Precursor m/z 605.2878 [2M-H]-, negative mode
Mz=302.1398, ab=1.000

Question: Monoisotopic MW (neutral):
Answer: 303.1471
Question: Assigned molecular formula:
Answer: C17H21NO4
Question: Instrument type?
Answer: Bruker timsTOF Pro 2
Question: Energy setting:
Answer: 20 eV
Question: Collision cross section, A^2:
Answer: 241.7
